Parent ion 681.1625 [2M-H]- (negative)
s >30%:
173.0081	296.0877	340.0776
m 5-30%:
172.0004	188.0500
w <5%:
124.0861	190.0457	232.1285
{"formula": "C14H16FN3O4S", "rdbe": "8", "smiles": "O=S(=O)(c1cc(F)c(C)c(C(=O)O)c1)N(CC)c1cnn(C)c1", "instrument": "Bruker timsTOF Pro 2", "collision_energy": "40 eV", "ccs": "236.1"}
